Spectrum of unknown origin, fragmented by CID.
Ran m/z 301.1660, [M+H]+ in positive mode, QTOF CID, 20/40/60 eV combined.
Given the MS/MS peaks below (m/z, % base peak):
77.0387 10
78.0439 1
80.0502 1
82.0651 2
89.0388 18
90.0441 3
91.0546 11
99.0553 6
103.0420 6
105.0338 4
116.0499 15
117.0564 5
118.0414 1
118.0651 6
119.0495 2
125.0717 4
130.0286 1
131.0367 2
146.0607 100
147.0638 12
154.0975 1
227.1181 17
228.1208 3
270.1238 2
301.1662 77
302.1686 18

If [M+H]+ is correct, the neutral compound is 301.1660 - 1.0073 = 300.1587 Da.
Filtering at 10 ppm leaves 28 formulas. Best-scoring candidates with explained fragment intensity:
C16H20N4O2 +0.3 ppm, 84%
C8H22ClFN8O -0.6 ppm, 49%
C11H21ClN8 +3.2 ppm, 73%
C9H17FN10O +5.5 ppm, 86%
Fragment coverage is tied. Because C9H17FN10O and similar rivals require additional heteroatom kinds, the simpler C16H20N4O2 is chosen (+0.3 ppm; RDBE 9).
Given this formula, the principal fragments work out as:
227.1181 C14H15N2O+, loss of C2H6N2O
146.0607 C9H8NO+, loss of C7H13N3O
116.0499 C8H6N+, loss of C8H15N3O2
91.0546 C7H7+, loss of C9H14N4O2; benzyl/tropylium
89.0388 C7H5+, loss of C9H16N4O2
For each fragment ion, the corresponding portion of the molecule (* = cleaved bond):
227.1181 *C1CCN(Cc2ccc(C#N)c(OC)c2)CC1*
146.0607 *Cc1ccc(C#N)c(OC)c1
116.0499 *Cc1ccc(C#N)c(*)c1
Answer: C16H20N4O2, COc1cc(CN2CCC3C(C2)NC(=O)N3C)ccc1C#N
